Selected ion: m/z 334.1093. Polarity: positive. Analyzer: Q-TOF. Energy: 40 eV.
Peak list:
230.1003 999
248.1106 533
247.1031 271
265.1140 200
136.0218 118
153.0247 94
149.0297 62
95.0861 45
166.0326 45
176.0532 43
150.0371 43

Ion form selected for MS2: [M+H]+
Computed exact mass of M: 333.1010
MolecularFormula: C15H18F3NO2S
Which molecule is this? rac-(3aR,5R,7aS)-2-(2-trifluoromethanesulfinylphenyl)-octahydro-1H-isoindol-5-ol
Which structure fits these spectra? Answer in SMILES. O=S(c1ccccc1N1CC2CCC(O)CC2C1)C(F)(F)F
